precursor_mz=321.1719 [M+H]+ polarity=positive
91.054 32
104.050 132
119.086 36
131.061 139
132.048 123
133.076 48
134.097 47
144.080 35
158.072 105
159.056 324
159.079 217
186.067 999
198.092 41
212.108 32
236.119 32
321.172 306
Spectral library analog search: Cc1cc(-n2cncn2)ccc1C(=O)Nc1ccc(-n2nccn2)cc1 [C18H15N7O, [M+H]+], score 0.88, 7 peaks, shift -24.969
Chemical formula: C19H20N4O
For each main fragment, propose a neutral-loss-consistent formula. 186.067 C10H8N3O+, 158.072 C9H8N3+, 134.097 C9H12N+, 119.086 C9H11+, 104.050 C7H6N+
What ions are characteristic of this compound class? 91.054 = benzyl/tropylium
Inferred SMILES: CCc1cccc(C)c1NC(=O)c1ccc(-n2cncn2)c(C)c1
Instrument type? Bruker timsTOF Pro 2
Collision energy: 40 eV
Collision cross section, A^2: 182.9
